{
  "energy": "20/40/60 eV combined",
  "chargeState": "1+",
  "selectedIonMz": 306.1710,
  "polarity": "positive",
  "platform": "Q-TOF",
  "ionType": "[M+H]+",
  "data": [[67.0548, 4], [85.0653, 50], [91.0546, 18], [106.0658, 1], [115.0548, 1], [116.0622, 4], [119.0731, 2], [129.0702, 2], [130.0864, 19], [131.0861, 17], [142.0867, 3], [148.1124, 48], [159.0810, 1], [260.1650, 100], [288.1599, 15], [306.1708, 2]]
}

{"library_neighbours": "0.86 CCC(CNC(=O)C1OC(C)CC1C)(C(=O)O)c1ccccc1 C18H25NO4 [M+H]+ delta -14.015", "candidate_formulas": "C17H23NO4 (+3.3 ppm), C17H24ClN3 (-7.1 ppm), C12H23F4NO3 (+7.6 ppm), C12H21F2N5O2 (-8.5 ppm); 18 CHNOPSFCl formulas within 10 ppm", "formula": "C17H23NO4", "fragments": "260.1650 C16H22NO2+; 148.1124 C10H14N+; 130.0864 C6H12NO2+; 91.0546 C7H7+; 85.0653 C5H9O+", "groups": "carboxylic acid, amide, benzene ring", "smiles": "CCC(CNC(=O)C1CCCCO1)(C(=O)O)c1ccccc1", "name": "2-{[(oxan-2-yl)formamido]methyl}-2-phenylbutanoic acid"}
